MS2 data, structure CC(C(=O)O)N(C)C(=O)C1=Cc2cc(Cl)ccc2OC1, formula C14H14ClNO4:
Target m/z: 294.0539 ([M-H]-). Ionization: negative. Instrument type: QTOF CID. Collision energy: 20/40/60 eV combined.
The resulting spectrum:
<peaks>
110.061 | 0.09 = C6H8NO-
126.057 | 0.03 = C6H8NO2-
126.996 | 0.33 = C6H4ClO-
140.004 | 1.00 = C7H5ClO-
141.011 | 0.10 = C7H6ClO-
164.003 | 0.13 = C9H5ClO-
165.011 | 0.36 = C9H6ClO-
193.041 | 0.03
222.069 | 0.35 = C12H13ClNO-
232.054 | 0.02 = C13H11ClNO-
235.040 | 0.07 = C12H10ClNO2-
250.064 | 0.57 = C13H13ClNO2-
294.053 | 0.32 = C14H13ClNO4-
</peaks>
CCS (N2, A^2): 170.6
